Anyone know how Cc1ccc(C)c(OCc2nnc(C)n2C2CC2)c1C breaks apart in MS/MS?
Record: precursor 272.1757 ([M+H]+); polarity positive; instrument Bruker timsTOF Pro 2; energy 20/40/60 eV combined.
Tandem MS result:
#m/z | abundance %
272.176 | 35
149.097 | 3
137.095 | 70
136.088 | 88
122.072 | 100
110.072 | 5
97.064 | 5
96.056 | 3
95.061 | 7
81.045 | 7
78.034 | 4
Ion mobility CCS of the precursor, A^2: 167.6
